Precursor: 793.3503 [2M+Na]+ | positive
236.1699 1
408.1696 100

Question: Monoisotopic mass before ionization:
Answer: 385.1802
Question: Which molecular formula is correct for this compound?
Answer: C21H24FN3O3
Question: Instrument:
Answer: Bruker timsTOF Pro 2
Question: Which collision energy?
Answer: 60 eV
Question: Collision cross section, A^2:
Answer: 268.9
